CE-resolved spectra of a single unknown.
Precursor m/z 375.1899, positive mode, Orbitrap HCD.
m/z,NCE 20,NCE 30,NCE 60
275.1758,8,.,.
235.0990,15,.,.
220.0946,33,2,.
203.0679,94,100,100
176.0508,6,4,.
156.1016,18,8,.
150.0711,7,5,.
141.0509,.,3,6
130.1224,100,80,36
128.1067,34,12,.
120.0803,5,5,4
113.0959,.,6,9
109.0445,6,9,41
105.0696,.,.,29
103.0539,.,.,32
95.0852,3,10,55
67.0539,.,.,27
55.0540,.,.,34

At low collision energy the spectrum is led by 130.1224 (C7H16NO+); at high energy, 203.0679 (C10H10F3O+) takes over.
Adduct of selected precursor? [M+H]+. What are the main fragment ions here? 220.0946 C10H13F3NO+, 203.0679 C10H10F3O+, 156.1016 C8H14NO2+, 130.1224 C7H16NO+, 128.1067 C7H14NO+, 105.0696 C8H9+, 103.0539 C8H7+, 95.0852 C7H11+. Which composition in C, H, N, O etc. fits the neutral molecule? C18H25F3N2O3. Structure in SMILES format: CC(CC1CCOC1)NC(=O)NCc1ccc(COCC(F)(F)F)cc1.
